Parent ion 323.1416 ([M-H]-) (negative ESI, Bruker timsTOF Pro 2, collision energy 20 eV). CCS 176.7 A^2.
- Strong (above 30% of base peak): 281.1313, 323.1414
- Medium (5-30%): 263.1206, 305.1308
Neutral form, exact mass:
324.1485
Formula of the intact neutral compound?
C16H21FN2O4
Which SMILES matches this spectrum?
c1cc(F)c(COC)cc1CNC(=O)C1CC(O)CN1C(C)=O
